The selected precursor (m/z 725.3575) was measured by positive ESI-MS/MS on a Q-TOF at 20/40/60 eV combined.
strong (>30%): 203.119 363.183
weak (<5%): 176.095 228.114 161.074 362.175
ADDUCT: [2M+H]+
FORMULA: C21H22N4O2
PRECURSOR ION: C42H45N8O4+
FRAGMENTS: 363.183 C21H23N4O2+, 203.119 C12H15N2O+
NAME: 1-[5-({1-[5-(4-methylphenyl)-1,3,4-oxadiazol-2-yl]ethyl}amino)-2,3-dihydro-1H-indol-1-yl]ethan-1-one
SMILES: c12cc(NC(C)c3nnc(-c4ccc(C)cc4)o3)ccc1N(C(C)=O)CC2
